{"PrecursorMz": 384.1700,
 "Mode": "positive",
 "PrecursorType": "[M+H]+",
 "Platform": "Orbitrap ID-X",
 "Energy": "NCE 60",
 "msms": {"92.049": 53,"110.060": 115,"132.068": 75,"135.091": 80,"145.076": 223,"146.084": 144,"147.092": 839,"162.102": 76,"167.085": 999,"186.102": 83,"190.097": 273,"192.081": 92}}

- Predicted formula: C24H21N3O2
- Canonical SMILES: Cc1nc2cccc(C)n2c(=O)c1NC(=O)Cc1ccc(-c2ccccc2)cc1
